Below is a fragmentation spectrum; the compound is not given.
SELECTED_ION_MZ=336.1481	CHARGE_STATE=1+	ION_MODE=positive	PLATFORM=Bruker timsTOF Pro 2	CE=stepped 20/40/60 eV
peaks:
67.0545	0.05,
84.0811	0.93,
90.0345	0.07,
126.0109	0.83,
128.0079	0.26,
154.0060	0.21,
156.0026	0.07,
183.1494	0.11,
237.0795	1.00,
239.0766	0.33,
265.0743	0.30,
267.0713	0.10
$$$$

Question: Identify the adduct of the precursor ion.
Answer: [M+H]+
Question: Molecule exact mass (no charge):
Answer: 335.1401
Question: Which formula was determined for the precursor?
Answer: C17H23ClN3O2+
Question: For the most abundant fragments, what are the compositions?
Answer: 265.0743 C13H14ClN2O2+, 237.0795 C12H14ClN2O+, 154.0060 C7H5ClNO+, 126.0109 C6H5ClN+, 84.0811 C5H10N+
Question: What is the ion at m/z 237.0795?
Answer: C12H14ClN2O+
Question: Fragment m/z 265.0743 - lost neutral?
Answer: C4H9N
Question: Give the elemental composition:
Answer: C17H22ClN3O2
Question: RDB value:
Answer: 8
Question: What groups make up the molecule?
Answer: amide, pyridine, aryl chloride
Question: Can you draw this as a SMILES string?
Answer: O=C(Cc1ccc(Cl)cn1)NC1(C(=O)NCC2CC2)CCCC1
